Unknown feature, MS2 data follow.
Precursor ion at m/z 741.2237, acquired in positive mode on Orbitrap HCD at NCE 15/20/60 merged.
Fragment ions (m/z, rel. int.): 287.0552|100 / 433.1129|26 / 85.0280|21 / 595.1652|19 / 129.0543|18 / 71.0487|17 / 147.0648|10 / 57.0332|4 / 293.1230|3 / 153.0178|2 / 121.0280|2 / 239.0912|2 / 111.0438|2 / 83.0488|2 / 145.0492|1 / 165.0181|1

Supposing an [M+H]+ ion, M works out to 741.2237 - 1.0073 = 740.2164 Da.
Neutral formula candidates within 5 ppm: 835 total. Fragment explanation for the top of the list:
C34H45Cl2F3O8S 0.0 ppm, 100%
C29H36F4N4O14 0.0 ppm, 100%
C33H40O19 +0.1 ppm, 100%
C40H46Cl2O5S2 +0.1 ppm, 100%
C39H32N8O6S -0.2 ppm, 100%
Tied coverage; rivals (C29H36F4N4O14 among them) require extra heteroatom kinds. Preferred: C33H40O19, +0.1 ppm, RDBE 14.
Sub-formulas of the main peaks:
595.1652 C27H31O15+, loss of an anhydro-deoxyhexose (C6H10O4)
433.1129 C21H21O10+, loss of C12H20O9
287.0552 C15H11O6+, loss of C18H30O13
129.0543 C6H9O3+, loss of C27H32O16
85.0280 C4H5O2+, loss of C29H36O17
Conclusion: Grosvenorine, C33H40O19, c1(=O)c(OC2OC(C)C(O)C(O)C2O)c(-c2ccc(O)cc2)oc2cc(OC3OC(C)C(O)C(O)C3OC3OC(CO)C(O)C(O)C3O)cc(O)c12.
State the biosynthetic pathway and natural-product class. Shikimates and Phenylpropanoids; Flavonoids
